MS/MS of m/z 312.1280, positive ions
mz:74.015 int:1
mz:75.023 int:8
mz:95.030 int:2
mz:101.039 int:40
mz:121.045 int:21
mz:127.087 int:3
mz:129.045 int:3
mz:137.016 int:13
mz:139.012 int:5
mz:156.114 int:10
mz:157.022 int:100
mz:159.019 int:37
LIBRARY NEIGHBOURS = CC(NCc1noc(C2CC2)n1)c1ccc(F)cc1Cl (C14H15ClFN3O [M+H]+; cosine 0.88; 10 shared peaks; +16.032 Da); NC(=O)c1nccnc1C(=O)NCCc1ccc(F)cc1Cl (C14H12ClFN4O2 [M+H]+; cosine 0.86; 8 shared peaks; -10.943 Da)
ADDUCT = [M+H]+
CANDIDATE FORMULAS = C8H18F5N5S (+1.3 ppm), C15H19ClFN3O (+2.1 ppm), C18H18ClN3 (+5.8 ppm), C13H23F2NOS2 (+5.8 ppm); 34 CHNOPSFCl formulas within 10 ppm
FORMULA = C15H19ClFN3O
FRAGMENTS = 157.022 C8H7ClF+; 121.045 C8H6F+; 101.039 C8H5+
SMILES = c1(Cl)cc(F)ccc1C(C)NCc1nc(C(C)(C)C)no1
INSTRUMENT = Bruker timsTOF Pro 2
COLLISION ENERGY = 20/40/60 eV combined
CCS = 175.7
